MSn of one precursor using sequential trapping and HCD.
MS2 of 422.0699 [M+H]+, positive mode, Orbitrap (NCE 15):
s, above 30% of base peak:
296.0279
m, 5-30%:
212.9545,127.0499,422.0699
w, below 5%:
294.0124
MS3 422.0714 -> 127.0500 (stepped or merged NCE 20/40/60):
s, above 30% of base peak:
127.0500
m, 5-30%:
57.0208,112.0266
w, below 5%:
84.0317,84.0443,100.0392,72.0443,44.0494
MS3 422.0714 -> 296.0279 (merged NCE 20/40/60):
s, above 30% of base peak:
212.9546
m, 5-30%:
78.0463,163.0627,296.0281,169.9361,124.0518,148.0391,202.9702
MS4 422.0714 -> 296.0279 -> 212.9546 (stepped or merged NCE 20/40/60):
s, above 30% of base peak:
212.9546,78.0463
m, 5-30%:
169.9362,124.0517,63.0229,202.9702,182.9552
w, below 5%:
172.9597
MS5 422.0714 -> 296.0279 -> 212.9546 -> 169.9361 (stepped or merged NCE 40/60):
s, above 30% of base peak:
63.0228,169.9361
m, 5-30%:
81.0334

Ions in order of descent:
C18H21BrN3O4+ -(C13H14BrNO2)-> C5H7N2O2+
C18H21BrN3O4+ -(C5H6N2O2)-> C13H15BrNO2+ -(C5H9N)-> C8H6BrO2+ -(C2H3O)-> C6H3BrO+
{"formula": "C18H20BrN3O4", "smiles": "COc1cnc(OC2CCN(C(=O)c3cc(OC)ccc3Br)CC2)nc1"}
